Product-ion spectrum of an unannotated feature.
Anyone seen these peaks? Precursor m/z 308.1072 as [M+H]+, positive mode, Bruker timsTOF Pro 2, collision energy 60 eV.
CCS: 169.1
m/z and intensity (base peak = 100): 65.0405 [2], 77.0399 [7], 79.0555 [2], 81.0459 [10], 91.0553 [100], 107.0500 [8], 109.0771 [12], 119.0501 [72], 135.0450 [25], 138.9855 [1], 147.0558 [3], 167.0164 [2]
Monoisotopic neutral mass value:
307.0991
Any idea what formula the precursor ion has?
C14H18N3O3S+
Fragment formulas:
119.0501 C8H7O+; 109.0771 C6H9N2+; 107.0500 C7H7O+; 91.0553 C7H7+; 81.0459 C4H5N2+; 77.0399 C6H5+
m/z 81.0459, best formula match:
C4H5N2+
Which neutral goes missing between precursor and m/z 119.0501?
C6H11N3O2S
Anything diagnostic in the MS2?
91.0553 = benzyl/tropylium, 77.0399 = phenyl
Give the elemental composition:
C14H17N3O3S
From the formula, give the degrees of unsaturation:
8
Functional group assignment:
sulfonamide; benzene ring; pyrazole
Best-matching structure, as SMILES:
O=S(=O)(NCCCn1cccn1)c1ccc2c(c1)CCO2
